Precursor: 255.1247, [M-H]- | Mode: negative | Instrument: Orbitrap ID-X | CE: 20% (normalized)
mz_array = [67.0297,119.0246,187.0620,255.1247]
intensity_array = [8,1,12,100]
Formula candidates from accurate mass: C14H16N4O (-1.7 ppm), C6H18ClFN8 (-2.8 ppm), C11H22F2O2S (+4.4 ppm); 8 CHNOPSFCl formulas within 5 ppm
Which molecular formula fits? C14H16N4O
What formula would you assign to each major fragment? 187.0620 C9H7N4O-; 67.0297 C3H3N2-
Resolved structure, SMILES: O=C(Nc1ccncc1)c1ccnn1C1CCCC1
